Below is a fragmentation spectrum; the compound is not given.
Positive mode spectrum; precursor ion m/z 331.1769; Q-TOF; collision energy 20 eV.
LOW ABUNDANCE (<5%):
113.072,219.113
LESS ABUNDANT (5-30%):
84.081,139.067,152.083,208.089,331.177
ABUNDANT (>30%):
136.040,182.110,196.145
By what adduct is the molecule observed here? [M+H]+. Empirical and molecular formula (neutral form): C17H22N4O3. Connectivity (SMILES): O(c1cnn(CC)c1)C1CCCC1NC(=O)c1ccc(O)nc1C.
